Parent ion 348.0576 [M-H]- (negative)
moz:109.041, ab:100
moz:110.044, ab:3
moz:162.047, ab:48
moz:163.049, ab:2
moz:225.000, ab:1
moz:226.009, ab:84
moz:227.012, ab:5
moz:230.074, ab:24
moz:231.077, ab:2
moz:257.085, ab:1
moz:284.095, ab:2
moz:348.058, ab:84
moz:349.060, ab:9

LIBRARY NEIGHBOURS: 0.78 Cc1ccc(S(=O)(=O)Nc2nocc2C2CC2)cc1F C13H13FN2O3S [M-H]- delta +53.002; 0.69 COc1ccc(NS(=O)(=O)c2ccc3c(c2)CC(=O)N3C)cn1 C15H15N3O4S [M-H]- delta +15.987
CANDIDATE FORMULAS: C22H8FN3O (-0.8 ppm), C14H12FN5O3S (+1.1 ppm), C18H12N3O3P (+9.3 ppm); 104 CHNOPSFCl formulas within 10 ppm
FORMULA: C14H12FN5O3S
FRAGMENTS: 226.009 C8H5FN3O2S-; 162.047 C8H5FN3-; 109.041 C5H5N2O-
SMILES: O=S(=O)(Cc1noc(C2CC2)n1)c1nnc(-c2ccccc2F)[nH]1
NAME: 5-cyclopropyl-3-({[5-(2-fluorophenyl)-4H-1,2,4-triazol-3-yl]sulfonyl}methyl)-1,2,4-oxadiazole
INSTRUMENT: Bruker timsTOF Pro 2
COLLISION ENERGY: 20 eV
CCS: 175.1
